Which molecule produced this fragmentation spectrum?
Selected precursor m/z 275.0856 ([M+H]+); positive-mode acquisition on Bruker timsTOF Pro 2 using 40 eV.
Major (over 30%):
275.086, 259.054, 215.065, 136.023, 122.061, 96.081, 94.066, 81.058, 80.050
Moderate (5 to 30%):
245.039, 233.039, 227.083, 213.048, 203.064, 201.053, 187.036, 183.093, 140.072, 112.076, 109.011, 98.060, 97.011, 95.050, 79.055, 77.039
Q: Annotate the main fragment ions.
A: 259.054 C13H11N2O2S+, 233.039 C11H9N2O2S+, 215.065 C12H11N2S+, 203.064 C11H11N2S+, 109.011 C6H5S+
Q: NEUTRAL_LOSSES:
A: C3H6 (propene) to 233.039
Q: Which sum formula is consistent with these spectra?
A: C14H14N2O2S
Q: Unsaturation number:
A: 9
Q: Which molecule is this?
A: 4-(propan-2-yl)-2-[2-(thiophen-2-yl)ethenyl]pyrimidine-5-carboxylic acid
Q: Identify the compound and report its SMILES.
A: CC(C)c1nc(C=Cc2cccs2)ncc1C(=O)O
